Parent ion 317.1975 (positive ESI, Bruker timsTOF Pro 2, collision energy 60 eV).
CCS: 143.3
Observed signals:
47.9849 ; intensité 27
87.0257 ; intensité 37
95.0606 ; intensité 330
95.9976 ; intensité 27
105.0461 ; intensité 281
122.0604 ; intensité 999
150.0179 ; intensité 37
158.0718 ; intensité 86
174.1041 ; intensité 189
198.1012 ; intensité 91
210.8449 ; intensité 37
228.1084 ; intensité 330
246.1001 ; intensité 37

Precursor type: [M+H]+. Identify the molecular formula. C17H24N4O2. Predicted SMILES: Cc1cc(C(=O)N(C)Cc2nccn2C)c(C)n1C1CCOC1.
